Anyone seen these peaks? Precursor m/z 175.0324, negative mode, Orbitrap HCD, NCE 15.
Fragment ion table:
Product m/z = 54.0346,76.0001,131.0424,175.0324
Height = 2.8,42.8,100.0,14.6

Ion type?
[M-H]-
Candidate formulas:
C6H6F2N2O2 (-0.3 ppm), C11H9Cl (+2.3 ppm), C7H10FO2P (-3.2 ppm), C8H10ClFO (-4.2 ppm)
Deduce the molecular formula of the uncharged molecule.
C6H6F2N2O2
Q: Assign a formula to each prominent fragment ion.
131.0424 C5H5F2N2-
Which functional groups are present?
carboxylic acid, pyrazole
Q: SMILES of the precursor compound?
Cn1nc(C(F)F)cc1C(=O)O
Known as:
3-(DIFLUOROMETHYL)-1-METHYL-1H-PYRAZOLE-5-CARBOXYLIC ACID
